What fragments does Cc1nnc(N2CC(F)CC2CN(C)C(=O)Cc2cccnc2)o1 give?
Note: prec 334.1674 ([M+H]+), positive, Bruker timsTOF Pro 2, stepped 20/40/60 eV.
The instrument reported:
215.131:100[C9H16FN4O+] 120.045:31[C7H6NO+] 334.168:14[C16H21FN5O2+] 173.120:11[C7H14FN4+] 92.050:10[C6H6N+] 176.082:8[C9H10N3O+] 184.089:7[C8H11FN3O+] 197.120:6[C9H14FN4+] 83.025:5 96.081:5[C6H10N+] 156.094:5[C7H11FN3+] 102.072:4[C5H9FN+] 93.057:3 159.093:3[C7H12FN2O+] 135.056:2 80.050:2
